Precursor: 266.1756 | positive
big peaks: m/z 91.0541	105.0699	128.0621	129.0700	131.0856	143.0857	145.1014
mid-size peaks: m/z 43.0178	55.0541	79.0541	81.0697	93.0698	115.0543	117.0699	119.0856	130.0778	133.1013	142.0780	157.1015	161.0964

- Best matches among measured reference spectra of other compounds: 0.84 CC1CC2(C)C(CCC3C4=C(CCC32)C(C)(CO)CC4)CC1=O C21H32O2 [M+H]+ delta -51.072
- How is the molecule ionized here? [M+NH4]+
- Mass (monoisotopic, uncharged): 248.1412
- What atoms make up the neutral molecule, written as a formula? C15H20O3
- Anyone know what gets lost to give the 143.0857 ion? C4H13NO3
- Structure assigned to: Arteannuin B
- Which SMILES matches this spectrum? C=C1C(=O)OC23C1CCC(C)C2CCC1(C)OC13
- Which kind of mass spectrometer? Orbitrap ID-X
- Energy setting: NCE 60%
